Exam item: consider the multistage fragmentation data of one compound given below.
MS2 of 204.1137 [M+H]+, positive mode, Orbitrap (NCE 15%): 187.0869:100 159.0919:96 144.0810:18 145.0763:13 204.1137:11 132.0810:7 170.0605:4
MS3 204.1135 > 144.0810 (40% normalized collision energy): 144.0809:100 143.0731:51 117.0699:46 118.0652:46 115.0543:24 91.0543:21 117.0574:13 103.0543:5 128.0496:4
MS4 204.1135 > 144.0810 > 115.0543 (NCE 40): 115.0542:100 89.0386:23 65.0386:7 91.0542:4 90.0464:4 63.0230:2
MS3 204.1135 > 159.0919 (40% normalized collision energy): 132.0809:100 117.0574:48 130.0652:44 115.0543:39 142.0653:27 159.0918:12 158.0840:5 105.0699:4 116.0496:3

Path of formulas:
C11H14N3O+ -(CH4N2O)-> C10H10N+ -(CH3N)-> C9H7+
C11H14N3O+ -(CH3NO)-> C10H11N2+
1. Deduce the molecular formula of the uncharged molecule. C11H13N3O
2. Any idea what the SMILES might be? NC(=O)C(N)Cc1c[nH]c2ccccc12
3. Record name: L-Tryptophanamide
